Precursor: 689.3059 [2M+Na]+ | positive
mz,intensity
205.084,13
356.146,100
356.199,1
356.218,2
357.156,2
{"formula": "C18H23NO5", "fragments": "356.146 C18H23NNaO5+, 205.084 C10H14NaO3+", "smiles": "c12c(NC(=O)CC3(CC(=O)O)CCCCC3)cccc1OCCO2", "instrument": "Bruker timsTOF Pro 2", "collision_energy": "40 eV", "ccs": "251.9"}
